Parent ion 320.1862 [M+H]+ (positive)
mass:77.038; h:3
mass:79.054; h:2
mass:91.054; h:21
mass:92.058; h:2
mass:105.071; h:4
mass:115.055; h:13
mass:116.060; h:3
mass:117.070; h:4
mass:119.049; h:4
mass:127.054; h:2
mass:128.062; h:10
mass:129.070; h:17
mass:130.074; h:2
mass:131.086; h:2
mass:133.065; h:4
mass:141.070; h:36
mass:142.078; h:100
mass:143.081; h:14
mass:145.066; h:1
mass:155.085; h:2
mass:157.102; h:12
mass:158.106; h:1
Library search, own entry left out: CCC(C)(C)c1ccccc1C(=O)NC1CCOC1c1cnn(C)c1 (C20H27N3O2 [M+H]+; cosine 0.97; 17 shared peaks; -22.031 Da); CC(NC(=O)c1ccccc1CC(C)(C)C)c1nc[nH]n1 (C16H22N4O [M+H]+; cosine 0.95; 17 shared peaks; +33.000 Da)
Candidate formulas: C18H25NO4 (+1.8 ppm), C15H26FNO5 (-1.8 ppm), C12H26N5O3P (+5.0 ppm), C9H24F3N7S (+7.3 ppm), C13H23F2N5O2 (-9.6 ppm); 20 CHNOPSFCl formulas within 10 ppm
From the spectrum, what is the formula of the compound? C18H25NO4
Which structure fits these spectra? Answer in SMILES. C1N(C(=O)c2ccccc2CC(C)(C)C)CCOC1(C)C(=O)O
Proposed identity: 4-[2-(2,2-dimethylpropyl)benzoyl]-2-methylmorpholine-2-carboxylic acid
Which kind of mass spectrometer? Bruker timsTOF Pro 2
Energy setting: 60 eV
CCS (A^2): 172.6
